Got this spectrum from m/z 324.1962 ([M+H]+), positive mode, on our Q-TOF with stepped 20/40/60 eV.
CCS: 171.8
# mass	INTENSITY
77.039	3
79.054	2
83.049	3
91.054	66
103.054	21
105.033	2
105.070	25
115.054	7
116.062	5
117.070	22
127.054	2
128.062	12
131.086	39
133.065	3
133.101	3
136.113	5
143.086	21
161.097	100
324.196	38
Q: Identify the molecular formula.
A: C21H25NO2
Q: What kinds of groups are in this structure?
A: amide; benzene ring
Q: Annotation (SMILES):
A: O=C(NCCCc1ccccc1)C1(c2ccccc2)CCOCC1
Q: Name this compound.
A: 4-phenyl-N-(3-phenylpropyl)oxane-4-carboxamide
